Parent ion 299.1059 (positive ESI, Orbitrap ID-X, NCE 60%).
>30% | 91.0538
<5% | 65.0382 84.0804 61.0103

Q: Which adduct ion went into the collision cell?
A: [M+H]+
Q: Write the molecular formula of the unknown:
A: C13H18N2O4S
Q: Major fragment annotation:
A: 91.0538 C7H7+, 65.0382 C5H5+
Q: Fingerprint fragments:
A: 91.0538 = benzyl/tropylium
Q: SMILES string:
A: C(OC(=O)N1CCCC(S(N)(=O)=O)C1)c1ccccc1
